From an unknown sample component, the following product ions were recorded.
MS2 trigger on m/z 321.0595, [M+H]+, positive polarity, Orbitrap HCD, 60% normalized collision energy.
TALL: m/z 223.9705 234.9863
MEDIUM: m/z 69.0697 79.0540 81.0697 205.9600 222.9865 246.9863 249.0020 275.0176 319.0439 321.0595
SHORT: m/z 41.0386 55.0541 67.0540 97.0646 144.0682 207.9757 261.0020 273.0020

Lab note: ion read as [M+H]+, so M = 321.0595 - 1.0073 = 320.0522 Da.
Elemental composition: C15H17BrN2O, -0.6 ppm, RDBE 8.
The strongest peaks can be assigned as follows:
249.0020 C11H10BrN2+, loss of C4H8O
234.9863 C10H8BrN2+, loss of C5H10O
222.9865 C9H8BrN2+, loss of C6H10O
205.9600 C9H5BrN+, loss of C6H13NO
79.0540 C6H7+, loss of C9H11BrN2O
The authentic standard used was [1-(7-bromoquinolin-2-yl)piperidin-4-yl]methanol, C15H17BrN2O, SMILES OCC1CCN(c2ccc3ccc(Br)cc3n2)CC1.
